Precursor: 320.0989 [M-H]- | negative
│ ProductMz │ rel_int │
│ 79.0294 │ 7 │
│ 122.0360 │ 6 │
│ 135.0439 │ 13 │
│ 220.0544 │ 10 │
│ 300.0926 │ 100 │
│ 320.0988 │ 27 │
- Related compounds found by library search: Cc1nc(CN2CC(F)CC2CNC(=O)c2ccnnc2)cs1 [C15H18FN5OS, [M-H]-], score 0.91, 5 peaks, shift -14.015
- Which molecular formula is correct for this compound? C14H16FN5OS
- Key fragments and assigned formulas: 300.0926 C14H14N5OS-, 220.0544 C10H10N3OS-, 135.0439 C6H5N3O-
- Write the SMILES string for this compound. C1C(F)CN(Cc2nccs2)C1CNC(=O)c1ccnnc1
- State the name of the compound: N-{[(2S,4S)-4-fluoro-1-[(1,3-thiazol-2-yl)methyl]pyrrolidin-2-yl]methyl}pyridazine-4-carboxamide
- Instrument: Bruker timsTOF Pro 2
- CE: 20 eV
- CCS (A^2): 175.1
